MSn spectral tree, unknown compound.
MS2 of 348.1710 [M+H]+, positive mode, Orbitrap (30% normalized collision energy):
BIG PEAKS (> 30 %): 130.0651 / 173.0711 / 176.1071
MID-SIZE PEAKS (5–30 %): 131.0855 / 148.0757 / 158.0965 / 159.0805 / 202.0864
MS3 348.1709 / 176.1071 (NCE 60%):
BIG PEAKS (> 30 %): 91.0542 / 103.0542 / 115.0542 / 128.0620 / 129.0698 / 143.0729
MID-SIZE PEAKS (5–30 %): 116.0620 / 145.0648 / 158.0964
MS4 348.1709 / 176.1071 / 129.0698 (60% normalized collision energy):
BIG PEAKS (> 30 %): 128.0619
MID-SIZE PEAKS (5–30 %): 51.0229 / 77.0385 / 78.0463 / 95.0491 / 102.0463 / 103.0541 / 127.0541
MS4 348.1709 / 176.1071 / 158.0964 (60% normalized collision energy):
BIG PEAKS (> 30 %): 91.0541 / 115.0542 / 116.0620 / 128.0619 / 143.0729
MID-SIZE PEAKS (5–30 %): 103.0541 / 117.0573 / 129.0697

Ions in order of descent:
C21H22N3O2+, minus C10H8N2O gives C11H14NO+, minus CH5NO gives C10H9+
C21H22N3O2+, minus C10H8N2O gives C11H14NO+, minus H2O gives C11H12N+
formula	C21H21N3O2
smiles	O=C(NCc1cccc2cc[nH]c12)N1CCC2(C1)OCc1ccccc12
name	N-[(1H-indol-7-yl)methyl]-3H-spiro[2-benzofuran-1,3'-pyrrolidine]-1'-carboxamide
